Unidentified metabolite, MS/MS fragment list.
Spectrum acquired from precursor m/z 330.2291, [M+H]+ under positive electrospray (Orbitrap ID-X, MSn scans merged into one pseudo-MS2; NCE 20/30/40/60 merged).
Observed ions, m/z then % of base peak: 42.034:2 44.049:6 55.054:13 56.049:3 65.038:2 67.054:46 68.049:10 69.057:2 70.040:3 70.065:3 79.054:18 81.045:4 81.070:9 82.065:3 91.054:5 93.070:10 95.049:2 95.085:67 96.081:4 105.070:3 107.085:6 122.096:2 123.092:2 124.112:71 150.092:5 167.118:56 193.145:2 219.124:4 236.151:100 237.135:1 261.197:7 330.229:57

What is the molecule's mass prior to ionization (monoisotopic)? 329.2216. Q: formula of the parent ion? C18H28N5O+. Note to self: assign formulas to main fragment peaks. 236.151 C11H18N5O+, 167.118 C9H15N2O+, 124.112 C8H14N+, 95.085 C7H11+, 67.054 C5H7+. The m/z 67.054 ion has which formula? C5H7+. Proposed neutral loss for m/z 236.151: C7H10. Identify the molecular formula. C18H27N5O. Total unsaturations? 8. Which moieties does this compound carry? urea; pyrrolidine. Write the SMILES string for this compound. O=C(NC1CCCC12CC2)N1CC(Cn2cnnc2)C2(CCC2)C1.
